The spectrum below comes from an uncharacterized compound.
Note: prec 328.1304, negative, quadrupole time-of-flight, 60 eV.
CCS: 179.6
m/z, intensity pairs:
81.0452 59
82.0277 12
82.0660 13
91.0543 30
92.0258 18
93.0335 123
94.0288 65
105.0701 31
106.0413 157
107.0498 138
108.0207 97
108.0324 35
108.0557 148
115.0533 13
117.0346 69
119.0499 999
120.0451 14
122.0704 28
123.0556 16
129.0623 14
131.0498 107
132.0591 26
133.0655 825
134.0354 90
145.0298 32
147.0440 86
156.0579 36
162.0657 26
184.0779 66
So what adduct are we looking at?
[M-H]-
MolecularFormula:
C17H19N3O4
Structure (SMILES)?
CC(C)(C(=O)O)n1cc(NC(=O)C2COc3ccccc3C2)cn1
